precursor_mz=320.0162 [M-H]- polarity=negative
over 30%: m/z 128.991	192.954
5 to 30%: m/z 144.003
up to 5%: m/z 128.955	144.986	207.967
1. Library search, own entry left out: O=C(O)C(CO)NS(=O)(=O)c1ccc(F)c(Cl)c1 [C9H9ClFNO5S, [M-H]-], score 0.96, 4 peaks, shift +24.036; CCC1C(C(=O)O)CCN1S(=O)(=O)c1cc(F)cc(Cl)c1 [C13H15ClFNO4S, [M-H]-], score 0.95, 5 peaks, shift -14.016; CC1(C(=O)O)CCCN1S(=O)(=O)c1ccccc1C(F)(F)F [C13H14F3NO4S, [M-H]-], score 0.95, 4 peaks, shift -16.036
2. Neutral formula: C12H13ClFNO4S
3. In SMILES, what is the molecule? CC1CN(S(=O)(=O)c2cc(F)cc(Cl)c2)CC1C(=O)O
4. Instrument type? Bruker timsTOF Pro 2
5. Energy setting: 60 eV
6. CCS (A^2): 174.1
